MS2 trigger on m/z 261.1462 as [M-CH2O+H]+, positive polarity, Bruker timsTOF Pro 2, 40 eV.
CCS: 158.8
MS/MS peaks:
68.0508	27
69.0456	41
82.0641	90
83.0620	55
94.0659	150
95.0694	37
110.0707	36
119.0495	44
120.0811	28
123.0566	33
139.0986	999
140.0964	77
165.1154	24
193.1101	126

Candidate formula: C13H18N6O2. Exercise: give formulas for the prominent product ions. 193.1101 C9H13N4O+; 139.0986 C6H11N4+; 94.0659 C6H8N+; 83.0620 C4H7N2+; 82.0641 C5H8N+. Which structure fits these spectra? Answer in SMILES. c1cnn(CCC(=O)N2CC(OC)C(c3c[nH]nn3)C2)c1.
